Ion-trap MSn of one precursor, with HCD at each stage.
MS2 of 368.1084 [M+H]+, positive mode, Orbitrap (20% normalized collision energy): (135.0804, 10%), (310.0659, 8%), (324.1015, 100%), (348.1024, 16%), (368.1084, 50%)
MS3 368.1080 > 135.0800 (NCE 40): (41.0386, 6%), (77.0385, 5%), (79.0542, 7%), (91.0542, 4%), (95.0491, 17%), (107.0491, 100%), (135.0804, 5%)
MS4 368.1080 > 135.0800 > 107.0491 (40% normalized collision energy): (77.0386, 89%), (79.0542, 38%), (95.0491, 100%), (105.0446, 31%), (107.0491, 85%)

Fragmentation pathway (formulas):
C17H15BF4NO3+ -(C8H4BF4NO2)-> C9H11O+ -(C2H4)-> C7H7O+
1. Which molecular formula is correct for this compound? C17H14BF4NO3
2. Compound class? Benzene and substituted derivatives / Trifluoromethylbenzenes
3. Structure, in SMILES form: FC(F)(F)c1cc(F)ccc1C(=O)Nc1ccc2c(c1)B(O)OC2(C)C
4. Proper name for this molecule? Acoziborole
